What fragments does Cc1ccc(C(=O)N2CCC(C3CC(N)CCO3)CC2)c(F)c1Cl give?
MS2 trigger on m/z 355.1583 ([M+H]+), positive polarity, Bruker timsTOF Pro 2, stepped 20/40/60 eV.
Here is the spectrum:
171.001 : 100 "C8H5ClFO+" | 355.159 : 53 "C18H25ClFN2O2+" | 338.133 : 31 "C18H22ClFNO2+" | 284.086 : 22 "C14H16ClFNO2+" | 143.006 : 17 "C7H5ClF+"
266.075 : 4 "C14H14ClFNO+" | 107.030 : 4 "C7H4F+"
CCS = 180.7
